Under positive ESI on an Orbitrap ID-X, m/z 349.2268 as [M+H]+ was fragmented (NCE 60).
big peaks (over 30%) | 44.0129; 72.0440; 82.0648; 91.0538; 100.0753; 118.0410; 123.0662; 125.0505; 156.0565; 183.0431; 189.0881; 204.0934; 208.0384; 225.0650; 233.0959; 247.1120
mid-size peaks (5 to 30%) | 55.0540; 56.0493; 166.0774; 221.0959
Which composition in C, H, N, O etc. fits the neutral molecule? C23H28N2O
Write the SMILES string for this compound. CCN(CC)C(=O)c1ccc(C(=C2CCNCC2)c2ccccc2)cc1
